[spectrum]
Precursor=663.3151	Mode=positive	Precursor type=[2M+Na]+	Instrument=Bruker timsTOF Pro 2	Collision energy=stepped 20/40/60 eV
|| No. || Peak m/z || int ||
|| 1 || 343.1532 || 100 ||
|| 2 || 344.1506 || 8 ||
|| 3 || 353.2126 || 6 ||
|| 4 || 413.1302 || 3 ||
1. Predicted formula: C19H20N4O
2. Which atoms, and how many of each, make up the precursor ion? C38H40N8NaO2+
3. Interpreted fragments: 343.1532 C19H20N4NaO+
